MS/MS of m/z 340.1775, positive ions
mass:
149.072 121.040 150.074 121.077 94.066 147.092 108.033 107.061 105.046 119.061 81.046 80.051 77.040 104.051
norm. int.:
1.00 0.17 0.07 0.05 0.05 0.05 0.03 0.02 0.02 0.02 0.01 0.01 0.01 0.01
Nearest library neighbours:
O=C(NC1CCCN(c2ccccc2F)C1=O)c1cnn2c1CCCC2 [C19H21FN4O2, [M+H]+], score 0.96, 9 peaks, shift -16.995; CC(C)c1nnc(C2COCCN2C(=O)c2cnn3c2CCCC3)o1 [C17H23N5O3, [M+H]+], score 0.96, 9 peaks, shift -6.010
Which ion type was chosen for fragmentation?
[M+H]+
Which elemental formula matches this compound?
C18H21N5O2
What's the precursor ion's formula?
C18H22N5O2+
Annotate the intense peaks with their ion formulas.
149.072 C8H9N2O+, 121.077 C7H9N2+, 121.040 C6H5N2O+
Structure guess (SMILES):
O=C(NC1CCCN(c2cccnc2)C1=O)c1cnn2c1CCCC2
Library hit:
N-[2-oxo-1-(pyridin-3-yl)piperidin-3-yl]-4H,5H,6H,7H-pyrazolo[1,5-a]pyridine-3-carboxamide
Which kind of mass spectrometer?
Bruker timsTOF Pro 2
CE:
60 eV
CCS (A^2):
187.5
